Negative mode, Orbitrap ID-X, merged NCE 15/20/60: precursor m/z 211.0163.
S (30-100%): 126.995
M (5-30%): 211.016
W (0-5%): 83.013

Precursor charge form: [M-H]-
Formulas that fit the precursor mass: C8H5FN2O4 (+1.1 ppm), C9H9O4P (-1.3 ppm), C10H9ClO3 (-2.1 ppm), C6H7F3N2OS (+2.2 ppm); 7 CHNOPSFCl formulas within 5 ppm
Empirical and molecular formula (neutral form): C10H9ClO3
Q: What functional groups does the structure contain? carboxylic acid; benzene ring; aryl chloride
Structure, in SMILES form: O=C(O)C1(Oc2ccc(Cl)cc2)CC1
